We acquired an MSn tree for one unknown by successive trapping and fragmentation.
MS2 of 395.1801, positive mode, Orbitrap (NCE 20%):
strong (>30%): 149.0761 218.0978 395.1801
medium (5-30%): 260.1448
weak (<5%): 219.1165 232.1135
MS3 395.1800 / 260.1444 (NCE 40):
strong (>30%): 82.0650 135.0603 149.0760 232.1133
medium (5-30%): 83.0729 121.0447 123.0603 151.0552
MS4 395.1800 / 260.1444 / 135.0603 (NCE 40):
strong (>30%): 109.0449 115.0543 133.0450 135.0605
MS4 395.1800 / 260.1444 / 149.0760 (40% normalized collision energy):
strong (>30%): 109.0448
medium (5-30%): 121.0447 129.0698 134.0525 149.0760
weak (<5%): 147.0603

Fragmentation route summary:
C20H28FN2O3S+, minus C4H9NO2S gives C16H19FNO+, minus C7H11NO gives C9H8F+
C20H28FN2O3S+, minus C4H9NO2S gives C16H19FNO+, minus C6H9NO gives C10H10F+
Fragmented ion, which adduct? [M+H]+. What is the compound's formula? C20H27FN2O3S. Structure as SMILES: c1(F)cccc(C2(C(=O)N3CCC(N4CCS(=O)(=O)CC4)CC3)CCC2)c1.
